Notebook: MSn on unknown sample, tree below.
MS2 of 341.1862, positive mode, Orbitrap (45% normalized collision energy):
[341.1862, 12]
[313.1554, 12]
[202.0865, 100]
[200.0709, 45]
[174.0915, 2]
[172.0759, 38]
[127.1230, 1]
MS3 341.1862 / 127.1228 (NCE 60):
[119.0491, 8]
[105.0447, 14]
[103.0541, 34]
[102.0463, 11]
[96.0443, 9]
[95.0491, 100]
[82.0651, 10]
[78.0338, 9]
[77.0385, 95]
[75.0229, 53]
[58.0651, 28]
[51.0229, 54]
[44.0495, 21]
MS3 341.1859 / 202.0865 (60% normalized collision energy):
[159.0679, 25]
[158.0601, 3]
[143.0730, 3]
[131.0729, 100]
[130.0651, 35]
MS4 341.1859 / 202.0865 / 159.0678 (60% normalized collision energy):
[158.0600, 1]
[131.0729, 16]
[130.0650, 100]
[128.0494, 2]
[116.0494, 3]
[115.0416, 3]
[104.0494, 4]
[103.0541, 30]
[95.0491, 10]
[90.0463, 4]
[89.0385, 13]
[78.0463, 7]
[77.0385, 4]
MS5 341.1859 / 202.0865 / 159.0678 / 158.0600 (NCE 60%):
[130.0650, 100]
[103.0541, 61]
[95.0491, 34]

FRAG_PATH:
C20H25N2O3+, minus C8H13NO gives C12H12NO2+, minus C2H3O gives C10H9NO+, minus H gives C10H8NO+
{"adduct": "[M+H]+", "formula": "C20H24N2O3", "smiles": "COc1ccc2nc(C)c(C(=O)N3CCOCC4(CCC4)C3)cc2c1"}
